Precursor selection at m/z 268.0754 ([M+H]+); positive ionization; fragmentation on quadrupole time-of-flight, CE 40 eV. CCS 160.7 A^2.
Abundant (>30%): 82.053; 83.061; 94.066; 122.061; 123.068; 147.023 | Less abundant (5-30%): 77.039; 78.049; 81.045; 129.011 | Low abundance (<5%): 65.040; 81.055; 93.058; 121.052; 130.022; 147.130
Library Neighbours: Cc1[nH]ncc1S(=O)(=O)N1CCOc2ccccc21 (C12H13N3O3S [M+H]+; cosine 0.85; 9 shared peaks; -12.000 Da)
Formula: C11H13N3O3S
Precursor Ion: C11H14N3O3S+
Name: N-(2-hydroxy-3-methylphenyl)-1-methyl-1H-pyrazole-4-sulfonamide
Smiles: Cc1cccc(NS(=O)(=O)c2cnn(C)c2)c1O
